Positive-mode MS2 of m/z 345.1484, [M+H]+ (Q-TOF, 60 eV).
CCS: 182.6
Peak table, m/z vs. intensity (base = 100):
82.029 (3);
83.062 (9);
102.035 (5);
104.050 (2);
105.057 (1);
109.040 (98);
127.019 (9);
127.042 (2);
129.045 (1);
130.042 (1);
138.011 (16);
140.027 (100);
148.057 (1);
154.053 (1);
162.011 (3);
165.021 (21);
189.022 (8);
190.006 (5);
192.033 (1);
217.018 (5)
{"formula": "C18H21ClN4O", "smiles": "CCC(CC)n1ncc(C(=O)Nc2ccc(CC#N)cc2Cl)c1C"}
